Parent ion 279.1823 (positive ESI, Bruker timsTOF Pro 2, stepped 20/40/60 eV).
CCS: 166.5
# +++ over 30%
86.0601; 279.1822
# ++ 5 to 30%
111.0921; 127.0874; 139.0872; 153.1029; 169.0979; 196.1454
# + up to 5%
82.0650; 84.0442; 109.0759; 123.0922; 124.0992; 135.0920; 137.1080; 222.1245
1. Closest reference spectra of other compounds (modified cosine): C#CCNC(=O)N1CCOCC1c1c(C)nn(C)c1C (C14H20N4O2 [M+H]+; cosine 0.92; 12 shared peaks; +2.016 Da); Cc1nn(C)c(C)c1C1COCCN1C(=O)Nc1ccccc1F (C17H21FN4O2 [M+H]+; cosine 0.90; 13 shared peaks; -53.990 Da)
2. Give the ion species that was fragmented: [M+H]+
3. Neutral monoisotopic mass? 278.1743
4. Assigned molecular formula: C14H22N4O2
5. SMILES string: Cc1nn(C)c(C)c1C1COCCN1C(=O)NC1CC1
6. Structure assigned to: N-cyclopropyl-3-(1,3,5-trimethyl-1H-pyrazol-4-yl)morpholine-4-carboxamide
